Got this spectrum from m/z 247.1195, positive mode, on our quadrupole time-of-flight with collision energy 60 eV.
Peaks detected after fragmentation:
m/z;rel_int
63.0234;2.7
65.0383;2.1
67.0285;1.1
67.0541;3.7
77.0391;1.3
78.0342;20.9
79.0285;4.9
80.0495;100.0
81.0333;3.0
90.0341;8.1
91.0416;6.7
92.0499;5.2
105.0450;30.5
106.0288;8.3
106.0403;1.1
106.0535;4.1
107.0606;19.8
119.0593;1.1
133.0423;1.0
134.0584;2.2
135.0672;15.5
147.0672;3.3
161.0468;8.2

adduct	[M+H]+
neutral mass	246.1117
precursor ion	C12H15N4O2+
fragments	161.0468 C7H5N4O+; 135.0672 C6H7N4+; 90.0341 C6H4N+; 80.0495 C5H6N+; 78.0342 C5H4N+
formula	C12H14N4O2
rdbe	8
groups	amide, benzene ring
smiles	O=C(Nc1ccc2[nH]nnc2c1)C1CCCOC1
